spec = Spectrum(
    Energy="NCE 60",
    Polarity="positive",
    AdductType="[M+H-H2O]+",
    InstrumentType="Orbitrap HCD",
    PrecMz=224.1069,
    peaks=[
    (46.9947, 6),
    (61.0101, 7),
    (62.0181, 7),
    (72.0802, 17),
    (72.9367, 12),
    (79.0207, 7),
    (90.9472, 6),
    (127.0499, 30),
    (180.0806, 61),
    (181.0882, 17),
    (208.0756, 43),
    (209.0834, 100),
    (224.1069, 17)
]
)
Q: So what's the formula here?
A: C15H15NO2
Q: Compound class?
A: Benzoic acids and derivatives
Q: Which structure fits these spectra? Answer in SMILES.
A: OC(=O)c1ccccc1Nc1cccc(C)c1C
Q: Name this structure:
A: mefenamic acid
